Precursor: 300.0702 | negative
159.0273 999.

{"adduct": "[M-H]-", "formula": "C16H15NO3S", "groups": "carboxylic acid; amide; benzene ring; pyrrolidine; thiophene", "smiles": "O=C(O)C1CCN(C(=O)c2ccc(-c3ccccc3)s2)C1", "instrument": "Bruker timsTOF Pro 2", "collision_energy": "40 eV", "ccs": "189.6"}
